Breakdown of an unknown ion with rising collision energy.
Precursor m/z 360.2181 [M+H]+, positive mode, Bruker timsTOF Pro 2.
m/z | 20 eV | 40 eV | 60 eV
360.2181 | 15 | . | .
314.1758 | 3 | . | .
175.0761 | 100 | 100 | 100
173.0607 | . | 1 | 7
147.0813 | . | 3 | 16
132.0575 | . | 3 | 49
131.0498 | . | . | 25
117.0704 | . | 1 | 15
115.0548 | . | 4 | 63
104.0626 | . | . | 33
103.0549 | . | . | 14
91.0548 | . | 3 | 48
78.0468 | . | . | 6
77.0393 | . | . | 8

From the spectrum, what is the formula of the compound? C21H29NO4
Any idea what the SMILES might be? CCOC1CC(NC(=O)c2ccc(OC)c(C3CC3)c2)C12CCOCC2
